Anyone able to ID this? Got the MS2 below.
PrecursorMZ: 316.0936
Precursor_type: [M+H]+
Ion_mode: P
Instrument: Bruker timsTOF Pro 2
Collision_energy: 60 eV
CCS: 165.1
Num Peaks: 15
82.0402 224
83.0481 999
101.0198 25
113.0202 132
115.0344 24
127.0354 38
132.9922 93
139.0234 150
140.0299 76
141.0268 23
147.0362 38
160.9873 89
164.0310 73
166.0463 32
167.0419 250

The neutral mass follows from [M+H]+ as 316.0936 - 1.0073 = 315.0863 Da.
The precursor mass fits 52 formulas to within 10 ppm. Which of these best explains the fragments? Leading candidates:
C12H14FN3O6 -1.1 ppm, 94%
C14H19FNO2PS +1.6 ppm, 94%
C13H15F2N3O2S +3.2 ppm, 100%
C10H14ClN7O3 +5.3 ppm, 98%
C9H14N7O4P +5.8 ppm, 100%
The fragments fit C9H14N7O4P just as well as C13H15F2N3O2S, but the true formula is C13H15F2N3O2S (+3.2 ppm, RDBE 7).
Breaking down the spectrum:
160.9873 C6H3F2OS+, loss of C7H13N3O
132.9922 C5H3F2S+, loss of C8H13N3O2
113.0202 C6H3F2+, loss of C7H13N3O2S
82.0402 C3H4N3+, loss of C10H12F2O2S
Fragment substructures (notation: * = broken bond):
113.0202 *c1cccc(F)c1F
82.0402 *Nc1ccnn1*
Solution: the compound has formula C13H15F2N3O2S and SMILES CCC(C)n1nccc1NS(=O)(=O)c1cccc(F)c1F.
Be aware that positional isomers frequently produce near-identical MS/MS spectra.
